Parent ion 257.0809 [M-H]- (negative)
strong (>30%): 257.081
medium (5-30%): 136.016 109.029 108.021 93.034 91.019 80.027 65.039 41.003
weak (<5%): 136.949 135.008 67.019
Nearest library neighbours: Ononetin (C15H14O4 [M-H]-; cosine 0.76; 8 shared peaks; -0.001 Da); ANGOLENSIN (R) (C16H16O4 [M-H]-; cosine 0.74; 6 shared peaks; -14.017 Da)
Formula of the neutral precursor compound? C15H14O4
If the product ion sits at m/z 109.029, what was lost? C9H8O2
Class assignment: Phenylpropanoids and polyketides / Alpha-methyldeoxybenzoin flavonoids
Annotated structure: CC(C(=O)c1ccc(O)cc1O)c1ccc(O)cc1
Putative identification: O-Desmethylangolensin
Which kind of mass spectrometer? Orbitrap ID-X, MSn scans merged into one pseudo-MS2
CE: stepped or merged NCE 20/40/45/60
